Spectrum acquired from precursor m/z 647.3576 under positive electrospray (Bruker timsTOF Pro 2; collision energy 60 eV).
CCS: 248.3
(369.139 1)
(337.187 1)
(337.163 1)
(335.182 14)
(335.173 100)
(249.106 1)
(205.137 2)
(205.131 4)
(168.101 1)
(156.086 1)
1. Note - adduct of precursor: [2M+Na]+
2. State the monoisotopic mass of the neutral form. 312.1838
3. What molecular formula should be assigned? C19H24N2O2
4. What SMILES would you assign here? COC1CC(C(=O)NCCc2ccc3ccccc3c2)N(C)C1
